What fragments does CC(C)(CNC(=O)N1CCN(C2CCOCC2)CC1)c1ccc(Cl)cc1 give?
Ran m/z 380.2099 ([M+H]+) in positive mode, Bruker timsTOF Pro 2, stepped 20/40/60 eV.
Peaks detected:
87.0926 63
99.0923 82
125.0159 22
171.1501 999
380.2101 52
Ion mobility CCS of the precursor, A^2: 183.3
